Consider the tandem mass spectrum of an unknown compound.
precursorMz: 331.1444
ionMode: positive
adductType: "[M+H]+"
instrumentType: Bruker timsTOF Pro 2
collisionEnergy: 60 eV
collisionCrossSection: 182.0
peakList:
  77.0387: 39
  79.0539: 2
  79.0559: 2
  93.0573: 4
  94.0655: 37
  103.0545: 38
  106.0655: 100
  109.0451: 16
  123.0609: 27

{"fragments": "123.0609 C8H8F+; 109.0451 C7H6F+; 106.0655 C7H8N+; 103.0545 C8H7+; 94.0655 C6H8N+; 93.0573 C6H7N+; 77.0387 C6H5+", "diagnostic_ions": "109.0451 = fluorobenzyl, 77.0387 = phenyl", "formula": "C18H19FN2O3", "rdbe": "10", "groups": "amide; methoxy; carbamate; benzene ring; aryl fluoride", "smiles": "COC(=O)NCc1ccc(NC(=O)CCc2cccc(F)c2)cc1"}
